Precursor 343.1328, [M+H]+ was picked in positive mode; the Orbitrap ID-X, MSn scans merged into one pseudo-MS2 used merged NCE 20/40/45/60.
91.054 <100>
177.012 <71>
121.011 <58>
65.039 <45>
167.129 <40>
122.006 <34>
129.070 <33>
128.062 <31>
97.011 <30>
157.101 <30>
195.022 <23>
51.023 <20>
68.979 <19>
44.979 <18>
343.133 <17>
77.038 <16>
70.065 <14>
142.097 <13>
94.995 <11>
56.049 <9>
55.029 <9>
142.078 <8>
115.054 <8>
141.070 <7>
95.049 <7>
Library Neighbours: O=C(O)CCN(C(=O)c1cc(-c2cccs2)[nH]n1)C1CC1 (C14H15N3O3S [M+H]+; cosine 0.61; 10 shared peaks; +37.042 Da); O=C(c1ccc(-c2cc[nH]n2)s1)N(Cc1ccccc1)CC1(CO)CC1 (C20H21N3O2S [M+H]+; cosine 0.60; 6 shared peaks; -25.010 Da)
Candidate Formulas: C15H20ClFN4O2 (-1.0 ppm), C16H18N6OS (-2.2 ppm), C10H17F3N6O4 (-2.4 ppm), C12H20F6O4 (-3.1 ppm); 39 CHNOPSFCl formulas within 5 ppm
Formula: C16H18N6OS
Fragments: 177.012 C8H5N2OS+; 167.129 C8H15N4+; 56.049 C3H6N+
Smiles: CC(C)c1nnc2n1CCN(C(=O)c1cc(-c3cccs3)[nH]n1)C2
Name: 5-[3-(PROPAN-2-YL)-5H,6H,7H,8H-[1,2,4]TRIAZOLO[4,3-A]PYRAZINE-7-CARBONYL]-3-(THIOPHEN-2-YL)-1H-PYRAZOLE
